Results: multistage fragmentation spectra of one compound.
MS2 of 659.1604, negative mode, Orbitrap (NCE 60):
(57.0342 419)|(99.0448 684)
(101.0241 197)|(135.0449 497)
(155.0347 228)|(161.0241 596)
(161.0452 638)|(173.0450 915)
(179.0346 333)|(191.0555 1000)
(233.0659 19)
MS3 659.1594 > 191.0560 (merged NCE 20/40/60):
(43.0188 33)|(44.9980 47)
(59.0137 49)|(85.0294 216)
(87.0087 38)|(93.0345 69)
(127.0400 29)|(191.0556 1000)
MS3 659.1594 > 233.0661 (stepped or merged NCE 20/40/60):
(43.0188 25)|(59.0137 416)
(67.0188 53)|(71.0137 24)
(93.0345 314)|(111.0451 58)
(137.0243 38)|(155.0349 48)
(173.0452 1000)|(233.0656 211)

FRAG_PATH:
C31H31O16- -(C22H18O9)-> C9H13O7-
Which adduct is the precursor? [M-H]-. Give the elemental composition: C31H32O16. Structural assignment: CC(O)(CC(=O)O)CC(=O)OC1C(OC(=O)C=Cc2ccc(O)c(O)c2)CC(O)(C(=O)O)CC1OC(=O)C=Cc1ccc(O)c(O)c1.
